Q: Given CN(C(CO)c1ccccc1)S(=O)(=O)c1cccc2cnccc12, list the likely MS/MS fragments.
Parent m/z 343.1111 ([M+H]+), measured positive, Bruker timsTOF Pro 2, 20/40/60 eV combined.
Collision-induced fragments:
m/z 343.1120   100.0%; 223.0546   78.7%; 194.0277   5.5%; 146.0612   18.6%; 129.0581   80.5%.
Ion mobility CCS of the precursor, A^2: 180.1
